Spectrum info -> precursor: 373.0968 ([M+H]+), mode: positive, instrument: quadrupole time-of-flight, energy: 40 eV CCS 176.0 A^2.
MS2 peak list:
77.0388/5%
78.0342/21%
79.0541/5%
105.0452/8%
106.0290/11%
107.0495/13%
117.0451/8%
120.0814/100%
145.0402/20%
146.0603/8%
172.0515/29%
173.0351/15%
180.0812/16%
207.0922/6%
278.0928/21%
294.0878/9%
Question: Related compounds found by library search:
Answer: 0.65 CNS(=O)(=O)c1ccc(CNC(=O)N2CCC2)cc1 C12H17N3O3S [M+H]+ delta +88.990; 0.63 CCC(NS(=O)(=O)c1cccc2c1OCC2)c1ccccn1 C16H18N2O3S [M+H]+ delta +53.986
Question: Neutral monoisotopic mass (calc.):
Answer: 372.0892
Question: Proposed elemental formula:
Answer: C17H16N4O4S
Question: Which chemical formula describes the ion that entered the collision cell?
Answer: C17H17N4O4S+
Question: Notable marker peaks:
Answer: 77.0388 = phenyl
Question: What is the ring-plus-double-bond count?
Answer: 12
Question: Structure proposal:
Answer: CNS(=O)(=O)c1ccc(CNC(=O)c2cc(-c3ccccn3)no2)cc1
Question: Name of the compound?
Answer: N-{[4-(methylsulfamoyl)phenyl]methyl}-3-(pyridin-2-yl)-1,2-oxazole-5-carboxamide
